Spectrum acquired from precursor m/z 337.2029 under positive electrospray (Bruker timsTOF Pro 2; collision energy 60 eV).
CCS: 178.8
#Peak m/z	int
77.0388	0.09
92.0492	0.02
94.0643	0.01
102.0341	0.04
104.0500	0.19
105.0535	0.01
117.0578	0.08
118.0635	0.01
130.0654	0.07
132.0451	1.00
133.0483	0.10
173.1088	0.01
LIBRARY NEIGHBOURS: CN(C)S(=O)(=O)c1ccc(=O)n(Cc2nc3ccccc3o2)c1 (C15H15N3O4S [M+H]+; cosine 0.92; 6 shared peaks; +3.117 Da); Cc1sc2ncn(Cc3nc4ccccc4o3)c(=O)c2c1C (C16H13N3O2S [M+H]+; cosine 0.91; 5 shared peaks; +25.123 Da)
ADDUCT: [M+H]+
CANDIDATE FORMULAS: C20H24N4O (+1.8 ppm), C12H25F5N4O (+2.3 ppm), C20H29FOS (+9.8 ppm); 26 CHNOPSFCl formulas within 10 ppm
FORMULA: C20H24N4O
PRECURSOR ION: C20H25N4O+
FRAGMENTS: 132.0451 C8H6NO+, 130.0654 C9H8N+, 117.0578 C8H7N+, 104.0500 C7H6N+, 102.0341 C7H4N+, 77.0388 C6H5+
DIAGNOSTIC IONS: 77.0388 = phenyl
GROUPS: tertiary amine, benzene ring, pyridine, pyrrolidine
SMILES: CN(Cc1nc2ccccc2o1)CC1CCN(C)C1c1cccnc1
